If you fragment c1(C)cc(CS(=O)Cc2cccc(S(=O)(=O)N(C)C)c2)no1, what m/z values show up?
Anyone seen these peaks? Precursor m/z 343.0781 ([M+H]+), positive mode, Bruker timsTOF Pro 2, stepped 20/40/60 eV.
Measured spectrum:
+++ (above 30% of base peak)	91.0554 [C7H7+], 155.0168 [C7H7O2S+], 198.0594 [C9H12NO2S+], 343.0794 [C14H19N2O4S2+]
++ (5-30%)	90.0473 [C7H6+], 97.0532 [C5H7NO+], 145.0199 [C5H7NO2S+]
+ (below 5%)	89.0400 [C7H5+], 150.0922, 230.0309 [C9H12NO2S2+], 247.0335, 281.0965, 325.0680 [C14H17N2O3S2+]
CCS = 167.3
